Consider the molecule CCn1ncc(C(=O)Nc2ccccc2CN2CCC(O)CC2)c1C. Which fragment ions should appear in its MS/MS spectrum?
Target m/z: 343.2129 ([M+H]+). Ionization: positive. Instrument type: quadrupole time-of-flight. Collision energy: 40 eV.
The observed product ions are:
95.0609 / 2 C5H7N2+
102.0918 / 3 C5H12NO+
106.0656 / 2 C7H8N+
109.0401 / 15 C5H5N2O+
123.0920 / 11
132.0447 / 100 C8H6NO+
137.0714 / 71 C7H9N2O+
242.1291 / 30 C14H16N3O+
Collision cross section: 185.9
